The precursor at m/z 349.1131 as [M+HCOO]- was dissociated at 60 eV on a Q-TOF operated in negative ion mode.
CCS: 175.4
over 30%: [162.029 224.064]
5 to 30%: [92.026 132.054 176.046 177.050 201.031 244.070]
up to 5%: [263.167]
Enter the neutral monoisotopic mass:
304.1147
Which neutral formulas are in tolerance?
C12H15F3N4O2 (+0.6 ppm), C17H18ClFN2 (+2.1 ppm), C9H16F4N4O3 (-3.1 ppm), C8H22FN4O3PS (+4.8 ppm); 43 CHNOPSFCl formulas within 10 ppm
Formula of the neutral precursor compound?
C12H15F3N4O2
What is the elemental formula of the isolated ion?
C13H16F3N4O4-
Peak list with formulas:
244.070 C10H9F3N3O-; 224.064 C10H8F2N3O-; 162.029 C5H3F3N3-
Which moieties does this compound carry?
amide, alcohol, piperidine, pyrimidine, trifluoromethyl
Structure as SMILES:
OC1(CC(N)=O)CCCN(c2nccc(C(F)(F)F)n2)C1
